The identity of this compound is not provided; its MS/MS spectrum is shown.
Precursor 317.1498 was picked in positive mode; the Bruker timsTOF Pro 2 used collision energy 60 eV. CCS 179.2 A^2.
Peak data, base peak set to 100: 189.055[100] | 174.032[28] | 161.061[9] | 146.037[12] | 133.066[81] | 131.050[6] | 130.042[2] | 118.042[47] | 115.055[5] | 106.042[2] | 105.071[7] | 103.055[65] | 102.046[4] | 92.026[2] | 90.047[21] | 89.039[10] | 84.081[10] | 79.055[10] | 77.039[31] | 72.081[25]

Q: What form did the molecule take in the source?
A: [M+H]+
Q: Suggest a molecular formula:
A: C17H20N2O4
Q: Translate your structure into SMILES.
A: COc1cccc2c(C)c(C(=O)NCC(=O)N3CCCC3)oc12
